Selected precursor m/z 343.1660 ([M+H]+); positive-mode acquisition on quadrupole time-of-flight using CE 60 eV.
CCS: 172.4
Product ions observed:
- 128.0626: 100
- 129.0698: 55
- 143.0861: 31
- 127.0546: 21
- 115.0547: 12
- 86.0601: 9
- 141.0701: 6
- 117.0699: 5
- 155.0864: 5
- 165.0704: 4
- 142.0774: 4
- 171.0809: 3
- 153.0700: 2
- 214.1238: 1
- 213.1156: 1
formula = C19H22N2O4
smiles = Cc1noc(C)c1N(C)C(=O)CC1(C(=O)O)CCCc2ccccc21
